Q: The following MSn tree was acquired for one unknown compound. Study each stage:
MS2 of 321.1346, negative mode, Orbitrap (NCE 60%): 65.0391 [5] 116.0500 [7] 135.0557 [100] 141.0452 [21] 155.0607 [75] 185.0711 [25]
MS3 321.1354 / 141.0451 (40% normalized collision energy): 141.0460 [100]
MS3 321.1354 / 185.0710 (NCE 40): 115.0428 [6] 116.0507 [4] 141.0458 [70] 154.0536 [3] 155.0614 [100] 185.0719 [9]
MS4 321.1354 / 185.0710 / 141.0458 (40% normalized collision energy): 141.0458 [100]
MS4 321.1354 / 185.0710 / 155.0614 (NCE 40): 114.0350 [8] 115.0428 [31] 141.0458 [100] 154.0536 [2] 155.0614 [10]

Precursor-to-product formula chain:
C18H17N4O2-, minus C9H12N2O2 gives C9H5N2-
C18H17N4O2-, minus C7H8N2O gives C11H9N2O-, minus C2H4O gives C9H5N2-
C18H17N4O2-, minus C7H8N2O gives C11H9N2O-, minus CH2O gives C10H7N2-
Precursor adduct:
[M-H]-
Q: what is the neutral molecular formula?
C18H18N4O2
Annotated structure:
O=C(NCCn1cnc(C2CC2)cc1=O)c1ccc2cc[nH]c2c1
